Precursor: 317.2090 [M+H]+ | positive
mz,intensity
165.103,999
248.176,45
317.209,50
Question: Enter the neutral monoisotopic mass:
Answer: 316.2012
Question: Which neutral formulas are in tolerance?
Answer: C18H27F3O (+1.0 ppm), C16H24N6O (+1.8 ppm), C18H30F2S (-6.0 ppm); 16 CHNOPSFCl formulas within 10 ppm
Question: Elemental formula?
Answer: C16H24N6O
Question: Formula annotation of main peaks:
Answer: 248.176 C14H22N3O+, 165.103 C9H13N2O+
Question: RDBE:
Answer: 8
Question: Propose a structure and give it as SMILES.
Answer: Cn1cc(C(=O)N2CCCC(n3ccnn3)C2)c(C(C)(C)C)n1
Question: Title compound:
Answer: 1-(3-tert-butyl-1-methyl-1H-pyrazole-4-carbonyl)-3-(1H-1,2,3-triazol-1-yl)piperidine
Question: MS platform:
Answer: Bruker timsTOF Pro 2
Question: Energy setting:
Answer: 20 eV
Question: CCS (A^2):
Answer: 174.6
